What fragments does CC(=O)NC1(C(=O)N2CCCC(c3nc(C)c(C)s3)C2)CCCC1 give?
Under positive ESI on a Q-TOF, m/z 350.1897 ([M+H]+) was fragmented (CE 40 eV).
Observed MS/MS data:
197.111 100 C10H17N2S+
168.085 80 C9H14NS+
84.082 42 C5H10N+
140.054 31 C7H10NS+
126.092 27 C7H12NO+
128.054 15 C6H10NS+
154.070 5 C8H12NS+
126.038 3 C6H8NS+
Ion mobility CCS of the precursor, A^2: 176.4
